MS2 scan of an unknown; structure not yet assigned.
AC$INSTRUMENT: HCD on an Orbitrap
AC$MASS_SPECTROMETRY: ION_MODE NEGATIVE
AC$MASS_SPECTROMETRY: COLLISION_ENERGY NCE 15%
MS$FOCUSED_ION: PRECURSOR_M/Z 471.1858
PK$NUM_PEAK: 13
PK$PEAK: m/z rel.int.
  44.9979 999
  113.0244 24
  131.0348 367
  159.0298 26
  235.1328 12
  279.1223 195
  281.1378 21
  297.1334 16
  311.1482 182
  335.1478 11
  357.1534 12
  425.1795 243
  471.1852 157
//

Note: [M+HCOO]- assumed; M = 471.1858 - 44.9982 = 426.1876 Da.
Of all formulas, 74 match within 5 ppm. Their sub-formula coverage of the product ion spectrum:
C22H31FO5S -0.1 ppm, 100%
C18H22N10O3 -0.1 ppm, 100%
C21H30O9 -3.3 ppm, 100%
Equal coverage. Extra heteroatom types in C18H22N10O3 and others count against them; C21H30O9 stands (-3.3 ppm, RDBE 7).
Annotated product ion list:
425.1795 C21H29O9-, loss of formic acid from the adduct (CH2O2)
311.1482 C16H23O6-, loss of C6H8O5
279.1223 C15H19O5-, loss of C7H12O6
131.0348 C5H7O4-, loss of C17H24O7
44.9979 CHO2-, loss of C21H30O9
Candidate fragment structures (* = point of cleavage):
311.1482 *OC1CC2(C)C(O)CCC(C=O)C2C(O)C1C(=C)C(=O)OC
131.0348 *OC(=O)C(=C)C(O)CO
Identified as C=C(C(=O)OC1CC2(C)C(O)CCC(C=O)C2C(O)C1C(=C)C(=O)OC)C(O)CO (molecular formula C21H30O9).
